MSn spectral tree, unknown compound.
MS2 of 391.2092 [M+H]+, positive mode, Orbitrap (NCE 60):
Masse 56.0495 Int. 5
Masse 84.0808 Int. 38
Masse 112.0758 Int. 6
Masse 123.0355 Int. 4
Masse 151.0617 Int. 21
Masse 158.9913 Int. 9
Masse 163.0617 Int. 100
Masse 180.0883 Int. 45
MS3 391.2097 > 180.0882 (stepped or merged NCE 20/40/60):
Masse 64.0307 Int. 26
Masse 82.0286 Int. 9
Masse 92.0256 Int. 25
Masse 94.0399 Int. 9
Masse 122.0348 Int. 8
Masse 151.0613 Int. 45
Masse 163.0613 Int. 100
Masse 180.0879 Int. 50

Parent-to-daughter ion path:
C18H27N6O4+ -(C11H17NO3)-> C7H10N5O+
Question: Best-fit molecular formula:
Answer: C18H26N6O4
Question: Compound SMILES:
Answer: COc1ccc2nnc(CNC(=O)C3CCCN(C(=O)OC(C)(C)C)C3)n2n1
